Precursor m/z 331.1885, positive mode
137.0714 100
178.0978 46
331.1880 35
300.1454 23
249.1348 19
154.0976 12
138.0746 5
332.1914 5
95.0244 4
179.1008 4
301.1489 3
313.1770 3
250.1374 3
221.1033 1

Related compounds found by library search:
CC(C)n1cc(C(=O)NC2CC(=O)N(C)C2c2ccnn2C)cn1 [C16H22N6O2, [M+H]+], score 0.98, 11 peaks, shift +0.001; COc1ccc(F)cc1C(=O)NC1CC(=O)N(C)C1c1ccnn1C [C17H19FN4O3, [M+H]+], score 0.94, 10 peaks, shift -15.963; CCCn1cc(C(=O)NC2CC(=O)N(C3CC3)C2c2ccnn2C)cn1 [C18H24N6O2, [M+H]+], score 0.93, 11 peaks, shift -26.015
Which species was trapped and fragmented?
[M+H]+
Which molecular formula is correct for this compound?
C16H22N6O2
Top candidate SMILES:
CCCn1cc(C(=O)NC2CC(=O)N(C)C2c2ccnn2C)cn1
MS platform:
Bruker timsTOF Pro 2
Energy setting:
20 eV
Collision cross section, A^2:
188.8
